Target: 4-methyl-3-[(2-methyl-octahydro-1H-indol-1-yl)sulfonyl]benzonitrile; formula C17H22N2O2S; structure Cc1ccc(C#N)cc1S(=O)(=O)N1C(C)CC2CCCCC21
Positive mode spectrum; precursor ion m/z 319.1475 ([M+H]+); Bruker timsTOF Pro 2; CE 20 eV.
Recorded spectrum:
- Major, above 30% of base peak: 223.0544
- Moderate, 5-30%: 81.0701, 123.1174, 180.0125, 225.0519, 319.1477
- Minor, below 5%: 116.0499
